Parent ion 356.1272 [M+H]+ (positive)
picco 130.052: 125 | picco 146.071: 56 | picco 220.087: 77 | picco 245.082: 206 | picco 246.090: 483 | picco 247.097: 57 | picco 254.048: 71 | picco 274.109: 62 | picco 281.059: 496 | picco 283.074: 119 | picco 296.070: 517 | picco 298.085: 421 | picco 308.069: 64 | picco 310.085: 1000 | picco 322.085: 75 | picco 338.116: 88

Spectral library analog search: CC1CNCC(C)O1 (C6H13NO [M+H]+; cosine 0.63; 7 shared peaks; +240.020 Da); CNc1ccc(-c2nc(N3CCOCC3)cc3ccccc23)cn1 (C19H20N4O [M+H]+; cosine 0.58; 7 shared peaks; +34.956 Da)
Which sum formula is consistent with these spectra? C18H18ClN5O
Which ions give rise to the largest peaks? 310.085 C16H13ClN5+, 296.070 C15H11ClN5+, 281.059 C15H10ClN4+
Determine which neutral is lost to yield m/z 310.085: C2H6O
DBE: 12
Structure, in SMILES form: OCCCNc1cc(-c2ccnc(Nc3cccc(Cl)c3)n2)ccn1
Instrument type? Orbitrap ID-X
Energy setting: 60% (normalized)
